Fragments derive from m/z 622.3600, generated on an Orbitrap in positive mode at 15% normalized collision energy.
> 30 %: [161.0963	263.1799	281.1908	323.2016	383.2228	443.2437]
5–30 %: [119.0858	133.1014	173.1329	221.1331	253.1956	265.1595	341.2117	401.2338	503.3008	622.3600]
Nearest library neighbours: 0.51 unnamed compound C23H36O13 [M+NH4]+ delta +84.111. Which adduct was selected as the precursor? [M+NH4]+. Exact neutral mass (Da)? 604.3247. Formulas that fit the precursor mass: C23H46F6N4O7 (-1.5 ppm), C24H50F2N6O5S2 (+1.6 ppm), C33H48O10 (+2.4 ppm), C29H45ClF4N6O (-2.9 ppm); 188 CHNOPSFCl formulas within 5 ppm. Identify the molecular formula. C33H48O10. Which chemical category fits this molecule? Diterpenoids. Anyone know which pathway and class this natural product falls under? Terpenoids / Diterpenoids / Taxane diterpenoids. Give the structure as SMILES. C=C1C(OC(C)=O)CCC2(C)C(OC(C)=O)C(OC(C)=O)C3=C(C)CC(OC(=O)C(C)CC)C(C(OC(C)=O)C12)C3(C)C.
